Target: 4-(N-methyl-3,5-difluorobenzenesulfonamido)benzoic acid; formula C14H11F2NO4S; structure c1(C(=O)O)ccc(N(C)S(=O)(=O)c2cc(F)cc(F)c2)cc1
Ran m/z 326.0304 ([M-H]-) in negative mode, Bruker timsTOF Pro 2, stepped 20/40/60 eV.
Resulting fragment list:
over 30%: 93.0150 [C6H2F-]; 113.0208 [C6H3F2-]; 176.9831 [C6H3F2O2S-]; 326.0314 [C14H10F2NO4S-]. 5 to 30%: 129.0162; 160.9882; 282.0411 [C13H10F2NO2S-]. up to 5%: 73.0091; 104.0507 [C7H6N-]; 105.0590.
CCS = 173.7
